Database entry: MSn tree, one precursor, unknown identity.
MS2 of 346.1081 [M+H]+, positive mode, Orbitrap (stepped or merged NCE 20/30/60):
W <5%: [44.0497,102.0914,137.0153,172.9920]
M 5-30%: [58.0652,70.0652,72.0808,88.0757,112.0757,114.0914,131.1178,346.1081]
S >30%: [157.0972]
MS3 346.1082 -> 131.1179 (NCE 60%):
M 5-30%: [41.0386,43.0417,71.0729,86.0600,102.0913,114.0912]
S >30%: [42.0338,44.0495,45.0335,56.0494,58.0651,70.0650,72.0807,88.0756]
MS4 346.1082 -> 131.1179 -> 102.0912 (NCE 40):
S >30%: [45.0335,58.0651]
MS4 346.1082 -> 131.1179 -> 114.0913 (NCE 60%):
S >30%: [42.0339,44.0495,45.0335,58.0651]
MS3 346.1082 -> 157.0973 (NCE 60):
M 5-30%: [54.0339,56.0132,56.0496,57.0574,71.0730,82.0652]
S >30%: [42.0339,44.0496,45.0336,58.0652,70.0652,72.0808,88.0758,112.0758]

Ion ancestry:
C15H22Cl2N3O2+ -(C9H7Cl2NO)-> C6H15N2O+ -(CH3N)-> C5H12NO+
C15H22Cl2N3O2+ -(C9H7Cl2NO)-> C6H15N2O+ -(H3N)-> C6H12NO+
C15H22Cl2N3O2+ -(C8H9Cl2N)-> C7H13N2O2+
1. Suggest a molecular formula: C15H21Cl2N3O2
2. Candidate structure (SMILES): CN1CCOC(CNC(=O)NCCc2cc(Cl)cc(Cl)c2)C1
